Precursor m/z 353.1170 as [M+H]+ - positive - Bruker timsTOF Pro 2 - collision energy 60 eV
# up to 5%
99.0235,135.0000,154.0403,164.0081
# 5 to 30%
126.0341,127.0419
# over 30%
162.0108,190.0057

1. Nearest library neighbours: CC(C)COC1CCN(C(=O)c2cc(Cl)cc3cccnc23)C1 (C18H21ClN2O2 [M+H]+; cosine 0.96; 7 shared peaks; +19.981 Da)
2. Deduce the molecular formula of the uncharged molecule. C19H17ClN4O
3. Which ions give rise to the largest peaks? 190.0057 C10H5ClNO+, 162.0108 C9H5ClN+, 127.0419 C9H5N+, 126.0341 C9H4N+
4. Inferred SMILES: O=C(c1cc(Cl)cc2cccnc12)N1CCC(c2cnccn2)CC1
5. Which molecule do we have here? 6-chloro-8-[4-(pyrazin-2-yl)piperidine-1-carbonyl]quinoline
